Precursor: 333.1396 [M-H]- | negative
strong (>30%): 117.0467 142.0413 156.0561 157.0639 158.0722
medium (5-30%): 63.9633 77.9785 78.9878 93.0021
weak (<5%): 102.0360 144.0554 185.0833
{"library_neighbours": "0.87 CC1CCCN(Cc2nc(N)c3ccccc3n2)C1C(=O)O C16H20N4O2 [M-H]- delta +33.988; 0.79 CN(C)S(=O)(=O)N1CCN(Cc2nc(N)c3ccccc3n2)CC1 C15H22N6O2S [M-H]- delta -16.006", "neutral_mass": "334.1463", "candidate_formulas": "C9H22N10S2 (-0.5 ppm), C17H28Cl2O2 (+0.7 ppm), C16H28ClO3P (+1.2 ppm), C16H22N4O2S (+1.6 ppm), C9H19FN10OS (+6.2 ppm); 54 CHNOPSFCl formulas within 10 ppm", "formula": "C16H22N4O2S", "smiles": "CC(CS(C)(=O)=O)N(Cc1nc(N)c2ccccc2n1)C1CC1", "name": "2-{[cyclopropyl(1-methanesulfonylpropan-2-yl)amino]methyl}quinazolin-4-amine", "instrument": "Bruker timsTOF Pro 2", "collision_energy": "60 eV", "ccs": "175.3"}
